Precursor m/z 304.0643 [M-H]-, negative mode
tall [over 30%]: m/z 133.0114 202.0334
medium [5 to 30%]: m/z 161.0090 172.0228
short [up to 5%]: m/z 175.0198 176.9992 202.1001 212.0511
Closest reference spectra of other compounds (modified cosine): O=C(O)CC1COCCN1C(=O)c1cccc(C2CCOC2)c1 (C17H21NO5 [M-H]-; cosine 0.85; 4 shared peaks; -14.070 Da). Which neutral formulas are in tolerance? C10H16ClN5O2S (+0.8 ppm), C15H15NO4S (-2.0 ppm), C8H15N7O2S2 (-4.2 ppm); 51 CHNOPSFCl formulas within 10 ppm. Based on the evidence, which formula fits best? C15H15NO4S. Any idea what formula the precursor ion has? C15H14NO4S-. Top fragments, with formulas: 202.0334 C11H8NOS-, 172.0228 C10H6NS-, 133.0114 C8H5S-. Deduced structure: O=C(c1ccc2sccc2c1)N1CCOCC1CC(=O)O. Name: 2-[4-(1-benzothiophene-5-carbonyl)morpholin-3-yl]acetic acid. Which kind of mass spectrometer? Bruker timsTOF Pro 2. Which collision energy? 40 eV. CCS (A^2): 190.4.
